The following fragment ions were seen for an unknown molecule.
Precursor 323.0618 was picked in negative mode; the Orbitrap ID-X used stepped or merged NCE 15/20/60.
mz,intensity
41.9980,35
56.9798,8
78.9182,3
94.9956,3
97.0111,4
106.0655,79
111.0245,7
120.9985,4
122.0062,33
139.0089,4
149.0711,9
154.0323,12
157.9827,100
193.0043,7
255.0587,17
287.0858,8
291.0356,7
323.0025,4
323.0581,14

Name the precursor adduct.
[M-H]-
Give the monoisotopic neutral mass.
324.0699
Fragment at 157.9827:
C6H5ClNS-
Determine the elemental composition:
C15H17ClN2O2S
Compute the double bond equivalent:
8
Key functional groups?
methoxy; urea; benzene ring; thiophene; aryl chloride
Proposed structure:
c1cc(Cl)sc1C(CNC(=O)Nc1ccccc1C)OC
